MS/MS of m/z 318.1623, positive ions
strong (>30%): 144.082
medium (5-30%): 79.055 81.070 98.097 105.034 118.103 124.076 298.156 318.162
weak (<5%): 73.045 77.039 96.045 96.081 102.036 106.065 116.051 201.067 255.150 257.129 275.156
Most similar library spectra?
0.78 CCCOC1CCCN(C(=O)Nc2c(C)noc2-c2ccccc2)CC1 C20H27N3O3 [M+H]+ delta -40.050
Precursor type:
[M+H]+
Predicted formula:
C17H20FN3O2
Can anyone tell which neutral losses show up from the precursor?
FH (hydrogen fluoride) to 298.156
Calc. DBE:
9
Groups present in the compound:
urea, benzene ring, piperidine
What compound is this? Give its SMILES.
Cc1noc(-c2ccccc2)c1NC(=O)N1CCCC(C)(F)C1
Which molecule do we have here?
3-fluoro-3-methyl-N-(3-methyl-5-phenyl-1,2-oxazol-4-yl)piperidine-1-carboxamide
MS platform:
Bruker timsTOF Pro 2
CE:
stepped 20/40/60 eV
Collision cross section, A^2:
172.2
